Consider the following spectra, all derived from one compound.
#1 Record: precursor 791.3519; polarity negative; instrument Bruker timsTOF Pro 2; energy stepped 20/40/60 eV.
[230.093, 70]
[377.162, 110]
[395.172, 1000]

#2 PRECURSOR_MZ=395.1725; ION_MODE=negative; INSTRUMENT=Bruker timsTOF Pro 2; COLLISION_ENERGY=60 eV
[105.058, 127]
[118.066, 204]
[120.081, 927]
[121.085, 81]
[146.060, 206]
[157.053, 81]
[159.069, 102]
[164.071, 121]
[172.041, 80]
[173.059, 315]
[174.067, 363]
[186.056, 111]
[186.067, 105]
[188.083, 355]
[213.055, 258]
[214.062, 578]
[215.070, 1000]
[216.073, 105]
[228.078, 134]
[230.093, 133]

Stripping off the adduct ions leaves 396.1796 from 791.3519 as [2M-H]-; 396.1798 from 395.1725 as [M-H]-.
{"formula": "C21H24N4O4", "fragments": "from the [M-H]- precursor, 214.062 C11H8N3O2-; 188.083 C10H10N3O-; 174.067 C9H8N3O-; 173.059 C11H9O2-; 120.081 C8H10N-", "smiles": "c1ccc(NC(=O)CCc2c(C)nc3c(c2C)c(=O)[nH]n3C)cc1CCC(=O)O"}
